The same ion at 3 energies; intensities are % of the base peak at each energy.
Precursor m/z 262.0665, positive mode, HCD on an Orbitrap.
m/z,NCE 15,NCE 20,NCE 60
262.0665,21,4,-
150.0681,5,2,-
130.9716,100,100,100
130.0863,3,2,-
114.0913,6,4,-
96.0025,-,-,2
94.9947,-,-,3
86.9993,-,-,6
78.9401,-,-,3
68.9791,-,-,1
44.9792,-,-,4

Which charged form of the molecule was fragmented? [M+H]+
Formula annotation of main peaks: 130.9716 C5H4ClS+
Formula: C11H16ClNO2S
Any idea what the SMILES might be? CCN(CCCC(=O)O)Cc1ccc(Cl)s1
